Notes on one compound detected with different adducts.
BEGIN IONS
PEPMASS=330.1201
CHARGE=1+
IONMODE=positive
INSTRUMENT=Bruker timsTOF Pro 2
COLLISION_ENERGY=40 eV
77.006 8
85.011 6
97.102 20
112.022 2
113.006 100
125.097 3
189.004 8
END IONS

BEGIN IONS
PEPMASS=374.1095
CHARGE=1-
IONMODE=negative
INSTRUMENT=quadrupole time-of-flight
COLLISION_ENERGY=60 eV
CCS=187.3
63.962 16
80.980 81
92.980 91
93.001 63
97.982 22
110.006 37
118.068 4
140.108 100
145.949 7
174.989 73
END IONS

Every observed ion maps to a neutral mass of 329.1128 from 330.1201 as [M+H]+, 329.1113 from 374.1095 as [M+HCOO]-.
FORMULA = C15H23NO3S2
FRAGMENTS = from the [M+HCOO]- precursor, 174.989 C6H7O2S2-, 140.108 C8H14NO-, 93.001 C2H5O2S-, 92.980 C5HS-, 80.980 C4HS-
SMILES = CCS(=O)(=O)c1ccc(CNC(=O)CC2CCCCC2)s1
